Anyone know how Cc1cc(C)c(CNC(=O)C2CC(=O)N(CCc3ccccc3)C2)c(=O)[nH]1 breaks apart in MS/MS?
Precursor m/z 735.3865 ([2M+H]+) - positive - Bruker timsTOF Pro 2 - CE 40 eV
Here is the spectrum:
strong (>30%): 136.076 368.197
medium (5-30%): 124.075
weak (<5%): 233.129 235.107
CCS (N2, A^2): 257.9
